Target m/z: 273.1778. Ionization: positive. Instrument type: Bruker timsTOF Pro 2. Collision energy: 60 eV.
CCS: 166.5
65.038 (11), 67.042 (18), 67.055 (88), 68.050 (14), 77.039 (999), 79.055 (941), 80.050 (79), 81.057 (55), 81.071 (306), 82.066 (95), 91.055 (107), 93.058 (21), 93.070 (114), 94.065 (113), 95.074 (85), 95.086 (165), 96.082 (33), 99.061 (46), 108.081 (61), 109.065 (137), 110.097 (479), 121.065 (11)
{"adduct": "[M+H]+", "neutral_mass": "272.1700", "formula": "C14H22F2N2O", "smiles": "CC1(CNC(=O)C2NCC23CCCC3)CC(F)(F)C1"}
